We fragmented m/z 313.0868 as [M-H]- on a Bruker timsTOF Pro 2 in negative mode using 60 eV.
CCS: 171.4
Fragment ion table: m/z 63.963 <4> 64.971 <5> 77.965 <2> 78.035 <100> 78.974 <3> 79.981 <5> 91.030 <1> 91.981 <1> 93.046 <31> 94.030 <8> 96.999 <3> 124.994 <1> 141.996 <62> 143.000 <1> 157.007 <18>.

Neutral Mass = 314.0936
Candidate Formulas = C12H16FN4O3P (-1.0 ppm), C13H18N2O5S (+1.4 ppm), C10H19FN2O6S (-2.3 ppm); 63 CHNOPSFCl formulas within 10 ppm
Formula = C13H18N2O5S
Precursor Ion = C13H17N2O5S-
Rdbe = 6
Smiles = CC1(C)OCCC1CNS(=O)(=O)c1ccc(C(=O)O)nc1
